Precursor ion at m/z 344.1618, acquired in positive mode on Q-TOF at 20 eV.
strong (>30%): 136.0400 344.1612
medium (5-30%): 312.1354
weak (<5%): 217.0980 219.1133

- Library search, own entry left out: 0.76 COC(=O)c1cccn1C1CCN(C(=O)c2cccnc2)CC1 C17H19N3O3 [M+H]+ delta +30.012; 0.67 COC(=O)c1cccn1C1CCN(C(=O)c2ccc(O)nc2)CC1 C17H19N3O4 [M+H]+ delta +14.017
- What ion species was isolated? [M+H]+
- Molecular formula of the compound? C18H21N3O4
- Product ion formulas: 312.1354 C17H18N3O3+, 217.0980 C12H13N2O2+, 136.0400 C7H6NO2+
- Name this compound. methyl 1-[1-(2-methoxypyridine-3-carbonyl)piperidin-4-yl]-1H-pyrrole-2-carboxylate
- Annotated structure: COC(=O)c1cccn1C1CCN(C(=O)c2cccnc2OC)CC1
